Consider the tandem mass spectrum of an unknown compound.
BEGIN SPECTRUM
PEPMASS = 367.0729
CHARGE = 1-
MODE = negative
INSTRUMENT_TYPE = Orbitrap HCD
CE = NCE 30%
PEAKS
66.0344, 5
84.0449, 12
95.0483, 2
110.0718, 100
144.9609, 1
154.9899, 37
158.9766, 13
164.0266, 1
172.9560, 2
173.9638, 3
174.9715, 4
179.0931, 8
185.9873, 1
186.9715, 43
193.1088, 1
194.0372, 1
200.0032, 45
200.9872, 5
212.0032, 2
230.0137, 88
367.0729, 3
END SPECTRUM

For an [M-H]- ion, the uncharged species has mass 367.0729 + 1.0073 = 368.0802 Da.
Candidates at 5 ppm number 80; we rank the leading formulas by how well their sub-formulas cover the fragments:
C15H18ClN4O3P -0.9 ppm, 100%
C16H18Cl2N4O2 -1.4 ppm, 100%
C8H17F4N6O2PS -1.5 ppm, 100%
C10H15F2N6O5P -2.1 ppm, 100%
C11H15ClF2N6O4 -2.6 ppm, 100%
Tied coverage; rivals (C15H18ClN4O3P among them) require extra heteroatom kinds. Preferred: C16H18Cl2N4O2, -1.4 ppm, RDBE 9.
Interpreting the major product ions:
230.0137 C10H10Cl2NO-, loss of C6H7N3O
200.0032 C9H8Cl2N-, loss of C7H9N3O2
186.9715 C8H5Cl2O-, loss of C8H12N4O
179.0931 C8H11N4O-, loss of C8H6Cl2O
158.9766 C7H5Cl2-, loss of C9H12N4O2
110.0718 C5H8N3-, loss of C11H9Cl2NO2
84.0449 C4H6NO-, loss of C12H11Cl2N3O
Substructures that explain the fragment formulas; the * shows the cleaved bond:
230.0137 *N1CCOC(c2ccc(Cl)c(Cl)c2)C1
158.9766 *C(*)c1ccc(Cl)c(Cl)c1
110.0718 *Nc1cc(C)nn1C
84.0449 *C1CN(*)CCO1
The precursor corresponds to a C16H18Cl2N4O2 species with structure c1(C2CN(C(=O)Nc3cc(C)nn3C)CCO2)ccc(Cl)c(Cl)c1.
